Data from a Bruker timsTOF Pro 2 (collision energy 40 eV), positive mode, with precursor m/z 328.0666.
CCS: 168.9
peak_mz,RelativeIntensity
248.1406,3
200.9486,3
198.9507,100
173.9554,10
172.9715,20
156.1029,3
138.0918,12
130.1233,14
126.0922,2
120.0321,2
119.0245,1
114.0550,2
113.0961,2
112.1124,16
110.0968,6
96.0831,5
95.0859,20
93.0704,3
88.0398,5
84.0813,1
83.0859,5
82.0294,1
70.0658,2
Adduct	[M+H]+
Neutral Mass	327.0582
Formula	C13H18BrN3O2
Fragments	198.9507 C6H4BrN2O+, 172.9715 C5H6BrN2+, 95.0859 C7H11+
Groups	alcohol, urea, pyridine, aryl bromide
Smiles	C1CCN(C(=O)Nc2ccncc2Br)CCC1CO
Name	N-(3-bromopyridin-4-yl)-4-(hydroxymethyl)azepane-1-carboxamide
